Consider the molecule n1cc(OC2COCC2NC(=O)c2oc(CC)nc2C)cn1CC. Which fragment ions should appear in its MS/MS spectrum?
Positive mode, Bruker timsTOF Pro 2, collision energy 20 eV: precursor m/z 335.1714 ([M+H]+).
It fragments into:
Big peaks:
138.055 [C7H8NO2+] 181.098 [C9H13N2O2+] 335.172 [C16H23N4O4+]
Mid-size peaks:
110.060 [C6H8NO+] 155.082 [C7H11N2O2+] 163.087 [C9H11N2O+] 317.162 [C16H21N4O3+]
Small peaks:
153.066 [C7H9N2O2+]
Collision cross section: 180.6
